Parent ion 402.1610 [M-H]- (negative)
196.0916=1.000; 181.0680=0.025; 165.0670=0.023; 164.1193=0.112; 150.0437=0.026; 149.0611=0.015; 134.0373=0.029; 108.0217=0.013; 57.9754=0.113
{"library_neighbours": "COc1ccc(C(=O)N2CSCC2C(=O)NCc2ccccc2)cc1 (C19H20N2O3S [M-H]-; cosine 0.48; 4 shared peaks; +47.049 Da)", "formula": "C19H25N5O3S", "fragments": "196.0916 C9H14N3S-; 164.1193 C9H14N3-; 57.9754 CNS-", "rdbe": "10", "smiles": "O=C(NNC(=O)CSc1nnc(C2CCCCC2)n1C)c1ccc(OC)cc1", "name": "2-[(5-cyclohexyl-4-methyl-4H-1,2,4-triazol-3-yl)sulfanyl]-N'-(4-methoxybenzoyl)acetohydrazide", "instrument": "Orbitrap ID-X", "collision_energy": "NCE 60%"}
